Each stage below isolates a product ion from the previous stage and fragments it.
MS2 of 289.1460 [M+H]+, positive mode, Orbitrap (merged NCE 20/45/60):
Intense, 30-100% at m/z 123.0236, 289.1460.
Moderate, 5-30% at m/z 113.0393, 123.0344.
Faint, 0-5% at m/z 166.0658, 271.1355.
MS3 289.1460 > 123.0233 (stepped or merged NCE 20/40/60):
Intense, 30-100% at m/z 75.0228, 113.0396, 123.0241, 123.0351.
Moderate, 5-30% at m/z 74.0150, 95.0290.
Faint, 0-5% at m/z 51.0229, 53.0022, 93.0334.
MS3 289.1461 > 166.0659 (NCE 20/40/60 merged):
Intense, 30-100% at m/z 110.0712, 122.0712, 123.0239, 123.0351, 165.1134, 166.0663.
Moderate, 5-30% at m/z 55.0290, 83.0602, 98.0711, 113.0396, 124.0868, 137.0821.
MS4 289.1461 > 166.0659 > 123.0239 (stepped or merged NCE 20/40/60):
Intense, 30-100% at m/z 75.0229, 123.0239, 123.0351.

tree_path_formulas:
C15H18FN4O+ -(C6H9N3)-> C9H9FNO+ -(C2H5N)-> C7H4FO+
Question: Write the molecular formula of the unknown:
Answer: C15H17FN4O
Question: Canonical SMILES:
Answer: Cn1ccnc1N1CCN(C(=O)c2ccc(F)cc2)CC1
